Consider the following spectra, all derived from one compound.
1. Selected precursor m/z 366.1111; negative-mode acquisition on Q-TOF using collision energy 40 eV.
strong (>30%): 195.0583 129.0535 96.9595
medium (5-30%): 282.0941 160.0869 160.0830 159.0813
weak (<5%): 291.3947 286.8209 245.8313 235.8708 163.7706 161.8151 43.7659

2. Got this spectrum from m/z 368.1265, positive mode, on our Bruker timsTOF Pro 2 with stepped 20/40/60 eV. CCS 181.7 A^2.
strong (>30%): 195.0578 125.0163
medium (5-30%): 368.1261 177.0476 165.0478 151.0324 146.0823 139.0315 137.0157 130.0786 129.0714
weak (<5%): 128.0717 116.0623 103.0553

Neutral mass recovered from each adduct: 367.1184 from 366.1111 as [M-H]-, 367.1192 from 368.1265 as [M+H]+.
Formula: C18H22ClNO5
Fragments: from the [M-H]- precursor, 195.0583 C11H12ClO-; 159.0813 C11H11O-
Smiles: O=C(O)CC1CN(C(=O)C2(c3ccc(Cl)cc3)CCOCC2)CCO1
